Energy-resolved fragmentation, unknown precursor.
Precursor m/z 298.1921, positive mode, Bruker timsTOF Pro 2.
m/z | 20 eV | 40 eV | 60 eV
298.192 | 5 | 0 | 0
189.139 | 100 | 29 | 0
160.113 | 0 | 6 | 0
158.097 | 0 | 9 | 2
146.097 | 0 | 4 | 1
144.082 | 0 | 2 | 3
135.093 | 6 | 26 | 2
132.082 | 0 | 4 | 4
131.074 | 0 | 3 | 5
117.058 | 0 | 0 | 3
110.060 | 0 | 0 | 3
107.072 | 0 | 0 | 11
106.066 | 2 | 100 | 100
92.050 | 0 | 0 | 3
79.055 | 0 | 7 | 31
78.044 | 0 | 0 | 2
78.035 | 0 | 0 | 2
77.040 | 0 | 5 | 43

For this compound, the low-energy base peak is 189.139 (C12H17N2+) and the high-energy base peak is 106.066 (C7H8N+).
{"adduct": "[M+H]+", "fragments": "189.139 C12H17N2+; 135.093 C8H11N2+; 106.066 C7H8N+; 79.055 C6H7+; 77.040 C6H5+", "formula": "C18H23N3O", "smiles": "Cc1ccc(CN2CCC(Oc3ncccc3C)CC2)nc1"}
